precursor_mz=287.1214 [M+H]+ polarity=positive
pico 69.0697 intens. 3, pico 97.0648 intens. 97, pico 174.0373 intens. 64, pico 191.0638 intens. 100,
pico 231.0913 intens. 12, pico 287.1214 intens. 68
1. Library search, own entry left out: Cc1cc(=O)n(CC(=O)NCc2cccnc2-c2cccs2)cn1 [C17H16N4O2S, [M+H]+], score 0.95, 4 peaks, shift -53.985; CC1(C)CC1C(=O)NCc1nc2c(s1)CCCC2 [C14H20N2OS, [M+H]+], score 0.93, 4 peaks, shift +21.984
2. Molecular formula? C16H18N2OS
3. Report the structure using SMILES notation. CC1(C)CC1C(=O)NCc1csc(-c2ccccc2)n1
4. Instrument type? Orbitrap ID-X
5. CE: NCE 20%
